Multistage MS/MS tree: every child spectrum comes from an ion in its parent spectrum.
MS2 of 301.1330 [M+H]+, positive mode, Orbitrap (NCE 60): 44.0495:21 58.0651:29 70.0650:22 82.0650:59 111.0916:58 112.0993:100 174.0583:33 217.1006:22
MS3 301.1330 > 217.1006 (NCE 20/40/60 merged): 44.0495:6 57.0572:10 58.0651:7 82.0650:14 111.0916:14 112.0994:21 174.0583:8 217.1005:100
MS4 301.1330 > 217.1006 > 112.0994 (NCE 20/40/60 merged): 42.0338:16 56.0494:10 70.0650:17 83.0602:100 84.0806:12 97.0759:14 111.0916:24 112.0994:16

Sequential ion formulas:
C12H21N4O3S+ -(C3H4N2O)-> C9H17N2O2S+ -(C3H5O2S)-> C6H12N2+
{"formula": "C12H20N4O3S", "name": "1-(cyclopropanesulfonyl)-4-[(5-methyl-1,2,4-oxadiazol-3-yl)methyl]-1,4-diazepane", "smiles": "Cc1nc(CN2CCCN(S(=O)(=O)C3CC3)CC2)no1"}
